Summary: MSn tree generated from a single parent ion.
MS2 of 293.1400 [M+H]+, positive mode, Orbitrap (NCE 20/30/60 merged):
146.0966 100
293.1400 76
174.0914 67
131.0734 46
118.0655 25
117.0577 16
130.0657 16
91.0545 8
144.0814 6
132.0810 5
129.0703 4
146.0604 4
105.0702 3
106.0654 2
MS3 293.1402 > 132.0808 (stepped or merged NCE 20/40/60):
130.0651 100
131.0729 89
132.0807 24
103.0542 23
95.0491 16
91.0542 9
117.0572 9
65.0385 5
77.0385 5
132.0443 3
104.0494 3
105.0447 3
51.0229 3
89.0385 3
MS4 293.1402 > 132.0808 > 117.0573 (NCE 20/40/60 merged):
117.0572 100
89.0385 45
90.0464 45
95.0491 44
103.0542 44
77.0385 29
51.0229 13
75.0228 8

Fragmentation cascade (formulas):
C17H17N4O+ -(C8H7N3O)-> C9H10N+ -(CH3)-> C8H7N+
1. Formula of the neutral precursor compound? C17H16N4O
2. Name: 2-(1H-benzotriazol-1-yl)-1-(2-methyl-2,3-dihydro-1H-indol-1-yl)ethanone
3. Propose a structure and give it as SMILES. CC1Cc2ccccc2N1C(=O)Cn1nnc2ccccc21
